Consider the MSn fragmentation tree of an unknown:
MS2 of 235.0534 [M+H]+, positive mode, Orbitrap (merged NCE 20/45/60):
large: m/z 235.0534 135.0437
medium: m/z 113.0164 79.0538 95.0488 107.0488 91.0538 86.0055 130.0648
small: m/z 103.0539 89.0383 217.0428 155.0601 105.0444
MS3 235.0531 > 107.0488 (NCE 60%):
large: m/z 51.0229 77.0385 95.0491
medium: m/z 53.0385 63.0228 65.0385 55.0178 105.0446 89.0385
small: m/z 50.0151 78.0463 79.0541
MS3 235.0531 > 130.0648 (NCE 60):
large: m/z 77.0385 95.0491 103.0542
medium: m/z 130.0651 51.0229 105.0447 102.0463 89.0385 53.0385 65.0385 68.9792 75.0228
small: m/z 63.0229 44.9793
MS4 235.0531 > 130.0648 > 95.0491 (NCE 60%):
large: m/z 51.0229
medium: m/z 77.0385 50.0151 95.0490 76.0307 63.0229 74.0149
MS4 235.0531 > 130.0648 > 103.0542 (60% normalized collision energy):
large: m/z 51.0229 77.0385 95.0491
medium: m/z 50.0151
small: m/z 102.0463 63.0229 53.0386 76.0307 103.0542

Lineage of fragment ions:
C11H11N2O2S+ -(C4H4N2OS)-> C7H7O+
FORMULA	C11H10N2O2S
SMILES	Nc1ncc(Cc2cccc(C(=O)O)c2)s1
